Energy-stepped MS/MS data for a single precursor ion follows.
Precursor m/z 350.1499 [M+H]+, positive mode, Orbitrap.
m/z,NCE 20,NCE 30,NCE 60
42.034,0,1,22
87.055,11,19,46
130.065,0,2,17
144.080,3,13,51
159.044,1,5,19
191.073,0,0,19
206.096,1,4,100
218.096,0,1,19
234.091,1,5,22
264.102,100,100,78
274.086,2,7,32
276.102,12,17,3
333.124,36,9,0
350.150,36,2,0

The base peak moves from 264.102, C17H14NO2+, at the lowest energy to 206.096, C15H12N+, at the highest.
Q: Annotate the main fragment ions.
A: 333.124 C20H17N2O3+, 276.102 C18H14NO2+, 274.086 C18H12NO2+, 264.102 C17H14NO2+, 234.091 C16H12NO+, 218.096 C16H12N+, 206.096 C15H12N+, 191.073 C14H9N+
Q: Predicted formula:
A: C20H19N3O3
Q: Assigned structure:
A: c12cc(C3NC(C(=O)NC)Cc4c3[nH]c3ccccc43)ccc1OCO2
